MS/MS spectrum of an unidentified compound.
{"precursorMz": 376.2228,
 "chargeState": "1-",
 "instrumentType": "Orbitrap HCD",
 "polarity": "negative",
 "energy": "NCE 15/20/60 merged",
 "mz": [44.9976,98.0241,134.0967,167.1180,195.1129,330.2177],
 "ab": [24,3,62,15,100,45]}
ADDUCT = [M+HCOO]-
NEUTRAL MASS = 331.2260
FRAGMENTS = 330.2177 C19H28N3O2-, 195.1129 C10H15N2O2-, 167.1180 C9H15N2O-, 134.0967 C9H12N-
FORMULA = C19H29N3O2
GROUPS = amide; tertiary amine; benzene ring; pyrrolidine
SMILES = CC(C)c1ccc(NC(=O)CCC(=O)NCCN2CCCC2)cc1
